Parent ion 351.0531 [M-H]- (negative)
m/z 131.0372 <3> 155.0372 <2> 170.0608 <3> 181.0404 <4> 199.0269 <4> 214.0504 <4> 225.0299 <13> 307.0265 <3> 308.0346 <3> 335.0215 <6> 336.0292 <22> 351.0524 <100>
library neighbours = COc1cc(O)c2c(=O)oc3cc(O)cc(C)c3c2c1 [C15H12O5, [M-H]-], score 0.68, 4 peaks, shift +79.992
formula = C19H13ClN2O3
neutral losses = CH3 (a methyl radical) to 336.0292
groups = ketone, phenol, aniline nitrogen, benzene ring, indole, aryl chloride
name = Antifungal agent 1
smiles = Cn1c2c(c3cc(O)ccc31)C(=O)C(Nc1ccc(Cl)cc1)=CC2=O
instrument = Orbitrap ID-X, MSn scans merged into one pseudo-MS2
collision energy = stepped or merged NCE 20/40/45/60
